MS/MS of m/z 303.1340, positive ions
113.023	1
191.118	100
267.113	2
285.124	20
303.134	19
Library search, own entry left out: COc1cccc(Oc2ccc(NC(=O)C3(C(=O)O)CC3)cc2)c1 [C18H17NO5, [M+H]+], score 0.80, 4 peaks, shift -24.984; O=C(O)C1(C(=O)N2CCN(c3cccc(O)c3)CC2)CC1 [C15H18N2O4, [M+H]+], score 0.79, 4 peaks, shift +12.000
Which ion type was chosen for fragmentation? [M+H]+
Which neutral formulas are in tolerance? C16H18N2O4 (+0.2 ppm), C12H22F3O3P (+2.8 ppm), C9H15F5N6 (-3.7 ppm), C17H14N6 (-4.2 ppm); 19 CHNOPSFCl formulas within 5 ppm
What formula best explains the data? C16H18N2O4
Enter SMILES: O=C1CCCCN1c1cccc(NC(=O)C2(C(=O)O)CC2)c1
Instrument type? Orbitrap ID-X
CE: NCE 20%
